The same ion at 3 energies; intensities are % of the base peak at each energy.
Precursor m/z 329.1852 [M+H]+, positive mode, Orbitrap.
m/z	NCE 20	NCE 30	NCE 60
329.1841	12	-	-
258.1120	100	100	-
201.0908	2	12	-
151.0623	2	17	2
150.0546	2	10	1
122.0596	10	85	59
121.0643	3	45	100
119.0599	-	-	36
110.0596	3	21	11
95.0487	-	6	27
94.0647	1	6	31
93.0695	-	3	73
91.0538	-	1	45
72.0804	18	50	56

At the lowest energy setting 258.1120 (C15H16NO3+) is the base peak; at the highest, 121.0643 (C8H9O+) is.
fragments: 258.1120 C15H16NO3+; 151.0623 C8H9NO2+; 122.0596 C7H8NO+; 121.0643 C8H9O+; 119.0599 C7H7N2+; 110.0596 C6H8NO+; 95.0487 C6H7O+; 94.0647 C6H8N+
formula: C19H24N2O3
smiles: Cc1ccc(OCC(=O)NCC(c2ccco2)N2CCCC2)cc1
name: N-[2-(furan-2-yl)-2-(pyrrolidin-1-yl)ethyl]-2-(4-methylphenoxy)acetamide
